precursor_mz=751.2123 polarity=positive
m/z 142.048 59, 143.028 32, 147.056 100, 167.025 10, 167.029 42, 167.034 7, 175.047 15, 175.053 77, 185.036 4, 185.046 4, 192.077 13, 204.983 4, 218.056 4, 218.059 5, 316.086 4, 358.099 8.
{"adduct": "[2M+H]+", "neutral_mass": "375.1031", "formula": "C18H15F2N3O4", "fragments": "192.077 C9H10N3O2+; 147.056 C8H7N2O+", "smiles": "C(C(=O)NC(CC(=O)O)c1ccc(F)cc1F)n1c(=O)[nH]c2ccccc21", "name": "3-(2,4-difluorophenyl)-3-[2-(2-oxo-2,3-dihydro-1H-1,3-benzodiazol-1-yl)acetamido]propanoic acid", "instrument": "Bruker timsTOF Pro 2", "collision_energy": "60 eV", "ccs": "258.5"}
